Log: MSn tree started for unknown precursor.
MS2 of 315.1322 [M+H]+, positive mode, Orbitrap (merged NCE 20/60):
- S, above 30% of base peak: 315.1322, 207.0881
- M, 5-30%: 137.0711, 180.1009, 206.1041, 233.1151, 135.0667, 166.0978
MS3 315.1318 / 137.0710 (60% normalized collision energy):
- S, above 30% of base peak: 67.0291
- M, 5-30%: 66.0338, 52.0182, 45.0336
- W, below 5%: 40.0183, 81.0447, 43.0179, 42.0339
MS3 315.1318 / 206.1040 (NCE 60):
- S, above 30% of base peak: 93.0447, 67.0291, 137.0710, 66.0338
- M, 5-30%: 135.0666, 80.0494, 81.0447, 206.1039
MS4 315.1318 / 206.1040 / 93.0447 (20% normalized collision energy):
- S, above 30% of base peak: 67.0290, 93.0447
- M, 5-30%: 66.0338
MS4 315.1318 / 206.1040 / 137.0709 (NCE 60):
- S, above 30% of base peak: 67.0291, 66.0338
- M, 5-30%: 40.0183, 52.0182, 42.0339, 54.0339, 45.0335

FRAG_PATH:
C13H15N8O2+, minus C4H3N3O gives C9H12N5O+
Composition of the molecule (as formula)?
C13H14N8O2
Predicted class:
Amines
SMILES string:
n1(-c2cc(N3CCOCC3)ncn2)[nH]cc(-n2ccnn2)c1=O
Identify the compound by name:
Molidustat
